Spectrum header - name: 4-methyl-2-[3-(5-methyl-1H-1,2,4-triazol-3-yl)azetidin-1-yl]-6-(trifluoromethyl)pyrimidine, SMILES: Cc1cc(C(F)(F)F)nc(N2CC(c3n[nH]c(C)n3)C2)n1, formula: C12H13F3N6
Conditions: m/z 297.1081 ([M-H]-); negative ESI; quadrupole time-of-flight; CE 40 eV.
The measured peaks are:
mass	108.0570	176.0445	175.0490	202.0600	96.0571	200.0444	106.0414	188.0441	186.0277
I	100	25	18	14	13	10	9	5	2
Collision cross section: 174.1
